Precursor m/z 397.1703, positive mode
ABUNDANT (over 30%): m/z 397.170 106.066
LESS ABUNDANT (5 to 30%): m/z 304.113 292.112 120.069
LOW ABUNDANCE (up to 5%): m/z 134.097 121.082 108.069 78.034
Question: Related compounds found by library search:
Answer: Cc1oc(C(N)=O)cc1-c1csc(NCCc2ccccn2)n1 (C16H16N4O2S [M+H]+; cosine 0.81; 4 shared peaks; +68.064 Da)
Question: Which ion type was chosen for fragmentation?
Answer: [M+H]+
Question: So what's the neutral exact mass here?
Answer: 396.1620
Question: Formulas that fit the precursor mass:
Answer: C21H30ClO3P (+2.3 ppm), C15H23F3N4O5 (+2.4 ppm), C21H24N4O2S (+2.6 ppm), C18H22F2N4O4 (+5.3 ppm), C19H23F3N4S (+8.8 ppm); 120 CHNOPSFCl formulas within 10 ppm
Question: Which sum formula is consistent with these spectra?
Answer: C21H24N4O2S
Question: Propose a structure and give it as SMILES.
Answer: CCN(c1ccccc1)S(=O)(=O)c1ccc(N(C)CCc2ccccn2)nc1
Question: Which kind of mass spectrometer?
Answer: Bruker timsTOF Pro 2
Question: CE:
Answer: 20/40/60 eV combined
Question: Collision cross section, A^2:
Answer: 194.1
